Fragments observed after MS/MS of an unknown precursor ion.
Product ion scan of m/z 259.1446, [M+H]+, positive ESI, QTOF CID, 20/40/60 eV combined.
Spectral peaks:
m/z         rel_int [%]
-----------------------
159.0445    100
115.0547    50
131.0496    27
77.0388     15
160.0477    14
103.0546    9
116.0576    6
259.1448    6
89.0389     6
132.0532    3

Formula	C15H18N2O2
Smiles	CN1CCN(C(=O)C2=Cc3ccccc3OC2)CC1
